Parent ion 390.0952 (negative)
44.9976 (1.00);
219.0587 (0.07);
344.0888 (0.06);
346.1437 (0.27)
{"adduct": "[M+HCOO]-", "formula": "C17H19N3OS2", "fragments": "344.0888 C17H18N3OS2-; 219.0587 C11H11N2OS-", "rdbe": "10", "groups": "amide, thiophene, thiazole", "name": "EiM08-39271", "smiles": "Cc1csc(CCNC(=O)CC(c2ccsc2)n2cccc2)n1", "instrument": "Orbitrap ID-X", "collision_energy": "20% (normalized)"}
